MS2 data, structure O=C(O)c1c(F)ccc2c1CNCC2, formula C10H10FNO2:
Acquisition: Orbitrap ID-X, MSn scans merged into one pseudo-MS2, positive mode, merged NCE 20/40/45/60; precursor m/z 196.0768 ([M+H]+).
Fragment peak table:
strong (>30%): 196.0767 [C10H11FNO2+]
medium (5-30%): 86.0033 89.0384 [C7H5+] 90.0463 [C7H6+] 106.9996 115.0540 [C9H7+] 116.0049 [C8HF+] 117.0571 [C8H7N+]
weak (<5%): 109.0446 [C7H6F+] 150.0712 [C9H9FN+]
